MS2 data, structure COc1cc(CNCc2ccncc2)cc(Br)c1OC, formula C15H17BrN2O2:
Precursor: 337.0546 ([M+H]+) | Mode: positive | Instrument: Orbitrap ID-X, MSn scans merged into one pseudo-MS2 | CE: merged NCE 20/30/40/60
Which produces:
Large (over 30%): 228.986 [C9H10BrO2+]
Medium (5 to 30%): 51.023, 54.046, 63.023 [C5H3+], 64.031, 77.038 [C6H5+], 79.054, 92.025, 95.049, 105.044 [C6H5N2+], 120.020, 184.960 [C7H6BrO+], 337.055 [C15H18BrN2O2+]
Small (up to 5%): 53.038, 78.046, 80.049 [C5H6N+], 105.033 [C7H5O+], 107.049 [C7H7O+], 135.044 [C8H7O2+]
